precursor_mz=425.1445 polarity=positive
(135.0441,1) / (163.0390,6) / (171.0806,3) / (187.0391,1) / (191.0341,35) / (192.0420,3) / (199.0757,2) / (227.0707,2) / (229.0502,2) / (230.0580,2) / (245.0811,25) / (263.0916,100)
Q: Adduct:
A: [M+H]+
Q: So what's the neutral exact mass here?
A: 424.1369
Q: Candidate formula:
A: C20H24O10
Q: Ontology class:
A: Coumarins and derivatives / Coumarin glycosides
Q: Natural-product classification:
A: Shikimates and Phenylpropanoids; Coumarins; Furocoumarins
Q: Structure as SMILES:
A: CC(C)(O)C1Cc2cc3ccc(=O)oc3c(OC3OC(CO)C(O)C(O)C3O)c2O1
Q: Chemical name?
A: Rutarin
Q: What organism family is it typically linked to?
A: Rutaceae
Q: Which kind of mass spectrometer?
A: Orbitrap ID-X
Q: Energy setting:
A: merged NCE 20/45/60
